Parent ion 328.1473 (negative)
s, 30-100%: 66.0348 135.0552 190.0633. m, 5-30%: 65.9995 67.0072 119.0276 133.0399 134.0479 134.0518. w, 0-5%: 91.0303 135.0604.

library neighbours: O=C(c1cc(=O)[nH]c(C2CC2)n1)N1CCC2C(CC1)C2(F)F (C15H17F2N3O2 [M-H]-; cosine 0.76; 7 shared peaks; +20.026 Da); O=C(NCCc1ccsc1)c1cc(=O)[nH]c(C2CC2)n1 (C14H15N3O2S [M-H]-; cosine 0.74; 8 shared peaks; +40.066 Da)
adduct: [M-H]-
formula: C18H20FN3O2
precursor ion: C18H19FN3O2-
smiles: CC(C)(CNC(=O)c1cc(=O)[nH]c(C2CC2)n1)c1ccccc1F
name: 2-cyclopropyl-N-[2-(2-fluorophenyl)-2-methylpropyl]-6-oxo-1,6-dihydropyrimidine-4-carboxamide
instrument: Bruker timsTOF Pro 2
collision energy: 60 eV
ccs: 185.1
